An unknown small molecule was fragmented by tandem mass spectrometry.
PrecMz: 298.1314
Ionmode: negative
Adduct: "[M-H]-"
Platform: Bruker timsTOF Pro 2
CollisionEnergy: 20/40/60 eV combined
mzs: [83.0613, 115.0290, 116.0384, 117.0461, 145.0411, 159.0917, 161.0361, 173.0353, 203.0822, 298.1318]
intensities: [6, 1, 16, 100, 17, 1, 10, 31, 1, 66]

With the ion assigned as [M-H]-, the free molecule has mass 298.1314 + 1.0073 = 299.1387.
Formula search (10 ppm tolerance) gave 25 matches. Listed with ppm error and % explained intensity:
C15H17N5O2 +1.5 ppm, 100%
C12H18FN5O3 -2.3 ppm, 83%
C10H18ClN9 +4.4 ppm, 100%
C13H16F3N5 +9.7 ppm, 95%
The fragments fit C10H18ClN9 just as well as C15H17N5O2, but the true formula is C15H17N5O2 (+1.5 ppm, RDBE 10).
Observed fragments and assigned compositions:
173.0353 C9H5N2O2-, loss of C6H11N3
161.0361 C8H5N2O2-, loss of C7H11N3
145.0411 C8H5N2O-, loss of C7H11N3O
117.0461 C7H5N2-, loss of C8H11N3O2
116.0384 C7H4N2-, loss of C8H12N3O2
Substructure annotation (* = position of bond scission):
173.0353 *COC(=O)c1cccc2cn[nH]c12
161.0361 *OC(=O)c1cccc2cn[nH]c12
145.0411 *C(=O)c1cccc2cn[nH]c12
117.0461 *c1cccc2cn[nH]c12
Structure: CCCn1c(C)nnc1COC(=O)c1cccc2cn[nH]c12 (C15H17N5O2).
